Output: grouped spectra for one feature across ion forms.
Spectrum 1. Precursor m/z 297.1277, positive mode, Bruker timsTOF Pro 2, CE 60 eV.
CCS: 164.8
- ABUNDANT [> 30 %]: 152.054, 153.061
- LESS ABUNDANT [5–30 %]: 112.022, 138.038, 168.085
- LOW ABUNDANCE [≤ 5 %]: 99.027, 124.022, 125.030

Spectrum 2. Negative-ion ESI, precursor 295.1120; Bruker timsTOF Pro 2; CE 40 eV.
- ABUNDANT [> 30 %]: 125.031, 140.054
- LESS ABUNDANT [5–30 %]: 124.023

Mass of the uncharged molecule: 296.1204 from 297.1277 as [M+H]+, 296.1193 from 295.1120 as [M-H]-.
FORMULA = C14H20N2O3S
FRAGMENTS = from the [M-H]- precursor, 140.054 C7H10NS-, 125.031 C6H7NS-, 124.023 C6H6NS-
SMILES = CC(NC(=O)C1CC1C(=O)O)c1nc(C(C)(C)C)cs1
NAME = 2-{[1-(4-tert-butyl-1,3-thiazol-2-yl)ethyl]carbamoyl}cyclopropane-1-carboxylic acid
